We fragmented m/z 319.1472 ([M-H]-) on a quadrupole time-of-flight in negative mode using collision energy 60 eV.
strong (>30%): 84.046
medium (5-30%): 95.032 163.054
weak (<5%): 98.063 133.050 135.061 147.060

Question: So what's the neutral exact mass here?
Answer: 320.1536
Question: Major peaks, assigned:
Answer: 147.060 C10H8F-; 135.061 C9H8F-; 98.063 C5H8NO-; 95.032 C6H4F-; 84.046 C4H6NO-
Question: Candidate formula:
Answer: C17H21FN2O3
Question: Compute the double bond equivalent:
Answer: 8
Question: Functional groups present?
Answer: amide, benzene ring, aryl fluoride
Question: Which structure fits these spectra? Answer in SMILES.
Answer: CNC(=O)C1(C(=O)NCC2CCOC2c2ccc(F)cc2)CC1
